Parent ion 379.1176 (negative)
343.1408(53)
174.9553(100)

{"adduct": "[M+Cl]-", "candidate_formulas": "C17H20N4O4 (-0.7 ppm), C13H24F3N2O3P (+1.6 ppm), C10H26ClN6O3P (-3.1 ppm), C12H29ClN4OS2 (+3.1 ppm), C11H26Cl2N6O2 (-3.6 ppm); 32 CHNOPSFCl formulas within 5 ppm", "formula": "C17H20N4O4", "precursor_ion": "C17H20ClN4O4-", "fragments": "343.1408 C17H19N4O4-", "neutral_losses": "ClH (hydrogen chloride) to 343.1408", "smiles": "COc1cc(C(=O)NC2CN(c3cnccn3)C2)cc(OC)c1OC", "instrument": "Orbitrap ID-X", "collision_energy": "NCE 20"}
